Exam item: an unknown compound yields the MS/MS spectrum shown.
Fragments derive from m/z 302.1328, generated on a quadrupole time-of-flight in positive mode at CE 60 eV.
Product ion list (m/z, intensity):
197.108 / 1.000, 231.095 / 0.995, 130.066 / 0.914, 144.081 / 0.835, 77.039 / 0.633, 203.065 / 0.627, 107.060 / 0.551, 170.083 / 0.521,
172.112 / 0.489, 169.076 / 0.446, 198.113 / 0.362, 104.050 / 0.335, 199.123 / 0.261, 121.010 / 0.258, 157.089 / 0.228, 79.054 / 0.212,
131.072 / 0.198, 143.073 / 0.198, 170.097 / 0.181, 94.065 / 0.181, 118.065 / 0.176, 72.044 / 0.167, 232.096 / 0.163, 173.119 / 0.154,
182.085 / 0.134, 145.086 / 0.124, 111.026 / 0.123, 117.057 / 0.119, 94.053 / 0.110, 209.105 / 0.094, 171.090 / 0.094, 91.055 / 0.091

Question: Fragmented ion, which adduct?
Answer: [M+H]+
Question: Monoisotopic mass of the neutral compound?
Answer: 301.1249
Question: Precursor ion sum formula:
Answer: C16H20N3OS+
Question: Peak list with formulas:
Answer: 231.095 C13H15N2S+; 203.065 C11H11N2S+; 199.123 C13H15N2+; 197.108 C13H13N2+; 170.083 C11H10N2+; 169.076 C11H9N2+; 104.050 C7H6N+; 77.039 C6H5+
Question: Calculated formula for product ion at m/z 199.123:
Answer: C13H15N2+
Question: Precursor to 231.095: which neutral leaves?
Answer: C3H5NO
Question: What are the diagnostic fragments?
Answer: 77.039 = phenyl
Question: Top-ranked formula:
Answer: C16H19N3OS
Question: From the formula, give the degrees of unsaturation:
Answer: 9
Question: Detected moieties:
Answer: amide, thioether, benzene ring, imidazole
Question: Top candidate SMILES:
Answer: C1CCCc2c1nc(SCCC(N)=O)n2-c1ccccc1
